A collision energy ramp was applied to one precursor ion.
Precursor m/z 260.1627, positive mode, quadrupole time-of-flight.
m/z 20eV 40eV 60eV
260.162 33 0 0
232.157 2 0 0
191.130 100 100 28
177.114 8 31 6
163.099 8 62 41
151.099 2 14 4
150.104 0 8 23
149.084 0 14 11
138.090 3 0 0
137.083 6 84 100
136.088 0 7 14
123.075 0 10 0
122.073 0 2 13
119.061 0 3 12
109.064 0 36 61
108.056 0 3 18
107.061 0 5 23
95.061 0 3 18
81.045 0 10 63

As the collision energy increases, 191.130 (C10H15N4+) gives way to 137.083 (C6H9N4+) as the dominant ion.
{"adduct": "[M+H]+", "fragments": "191.130 C10H15N4+, 177.114 C9H13N4+, 163.099 C8H11N4+, 151.099 C7H11N4+, 150.104 C8H12N3+, 149.084 C7H9N4+, 137.083 C6H9N4+, 136.088 C7H10N3+", "formula": "C12H17N7", "smiles": "c1(NC)cc(N2CCCC(n3ccnn3)C2)ncn1"}
